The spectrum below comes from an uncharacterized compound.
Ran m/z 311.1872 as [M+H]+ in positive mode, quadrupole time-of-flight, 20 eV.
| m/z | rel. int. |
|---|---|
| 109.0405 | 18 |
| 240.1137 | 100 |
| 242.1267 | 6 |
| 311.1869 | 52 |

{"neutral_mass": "310.1794", "precursor_ion": "C18H23N4O+", "fragments": "240.1137 C14H14N3O+, 109.0405 C5H5N2O+", "neutral_losses": "C4H9N (pyrrolidine) to 240.1137", "formula": "C18H22N4O", "rdbe": "10", "groups": "amide, tertiary amine, benzene ring, pyrrolidine, pyrazole", "smiles": "Cn1cc(C(=O)N2CCc3c(CN4CCCC4)cccc32)cn1", "name": "1-(1-methyl-1H-pyrazole-4-carbonyl)-4-[(pyrrolidin-1-yl)methyl]-2,3-dihydro-1H-indole"}
